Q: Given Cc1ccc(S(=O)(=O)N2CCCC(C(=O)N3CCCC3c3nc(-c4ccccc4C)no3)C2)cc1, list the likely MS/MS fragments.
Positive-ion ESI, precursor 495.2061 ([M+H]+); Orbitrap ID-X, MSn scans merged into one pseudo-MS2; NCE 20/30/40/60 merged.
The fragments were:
strong (over 30%): 70.0649, 91.0541, 109.0647, 119.0602, 155.0160, 184.0426, 238.0896, 266.0845, 335.1421
medium (5 to 30%): 65.0385, 230.1288, 284.0953, 495.2051
weak (up to 5%): 82.0650, 83.0728
